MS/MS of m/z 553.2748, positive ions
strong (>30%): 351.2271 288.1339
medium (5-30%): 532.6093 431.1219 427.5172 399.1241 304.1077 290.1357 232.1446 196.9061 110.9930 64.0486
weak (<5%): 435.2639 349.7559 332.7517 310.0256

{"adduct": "[2M+Na]+", "formula": "C13H19N3O3", "smiles": "CCN(C(=O)c1cnn(CC2CC2)c1)C(C)C(=O)O", "name": "2-{1-[1-(cyclopropylmethyl)-1H-pyrazol-4-yl]-N-ethylformamido}propanoic acid", "instrument": "Bruker timsTOF Pro 2", "collision_energy": "20 eV", "ccs": "286.0"}
